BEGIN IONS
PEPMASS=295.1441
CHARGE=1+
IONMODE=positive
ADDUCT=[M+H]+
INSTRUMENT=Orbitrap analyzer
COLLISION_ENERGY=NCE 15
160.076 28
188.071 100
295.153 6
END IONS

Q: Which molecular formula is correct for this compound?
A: C18H18N2O2
Q: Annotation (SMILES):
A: O=C(CN1CCc2ccccc2C1=O)NCc1ccccc1
